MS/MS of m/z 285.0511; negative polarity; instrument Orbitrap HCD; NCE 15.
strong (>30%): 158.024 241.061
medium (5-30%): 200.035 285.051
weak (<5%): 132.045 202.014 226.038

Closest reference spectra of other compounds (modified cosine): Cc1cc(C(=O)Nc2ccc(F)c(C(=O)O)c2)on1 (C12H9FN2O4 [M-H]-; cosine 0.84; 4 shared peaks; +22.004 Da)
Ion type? [M-H]-
Write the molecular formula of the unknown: C14H10N2O5
Which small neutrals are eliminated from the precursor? CO2 (carbon dioxide) to 241.061
Notes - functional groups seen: carboxylic acid, amide, benzene ring, furan
Annotation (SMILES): Cc1cc(C(=O)Nc2ccc3oc(C(=O)O)cc3c2)on1
